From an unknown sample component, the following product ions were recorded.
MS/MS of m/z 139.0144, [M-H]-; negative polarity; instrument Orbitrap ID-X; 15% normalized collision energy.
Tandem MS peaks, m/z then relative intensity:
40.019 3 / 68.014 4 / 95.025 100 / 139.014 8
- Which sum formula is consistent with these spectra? C5H4N2O3
- 2D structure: O=C(O)c1n[nH]ccc1=O
